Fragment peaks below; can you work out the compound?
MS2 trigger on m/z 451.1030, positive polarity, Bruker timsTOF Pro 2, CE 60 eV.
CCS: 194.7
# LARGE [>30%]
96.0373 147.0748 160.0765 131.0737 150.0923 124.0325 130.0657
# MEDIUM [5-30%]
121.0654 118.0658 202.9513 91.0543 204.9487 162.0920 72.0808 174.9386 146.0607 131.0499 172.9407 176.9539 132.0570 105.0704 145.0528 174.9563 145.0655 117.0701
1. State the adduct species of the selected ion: [M+H]+
2. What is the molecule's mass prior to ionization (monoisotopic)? 450.0954
3. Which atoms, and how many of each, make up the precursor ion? C21H25BrFN2O3+
4. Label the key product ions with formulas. 202.9513 C7H5BrFO+, 172.9407 C6H3BrF+, 132.0570 C9H8O+, 124.0325 C7H5FO+, 105.0704 C8H9+, 96.0373 C6H5F+, 91.0543 C7H7+, 72.0808 C4H10N+
5. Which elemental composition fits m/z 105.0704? C8H9+
6. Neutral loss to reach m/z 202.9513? C14H20N2O2
7. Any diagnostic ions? 91.0543 = benzyl/tropylium
8. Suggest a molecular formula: C21H24BrFN2O3
9. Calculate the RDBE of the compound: 10
10. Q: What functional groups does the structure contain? amide, methoxy, tertiary amine, benzene ring, pyrrolidine, aryl fluoride, aryl bromide
11. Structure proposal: COc1ccccc1C(CNC(=O)COc1ccc(F)cc1Br)N1CCCC1
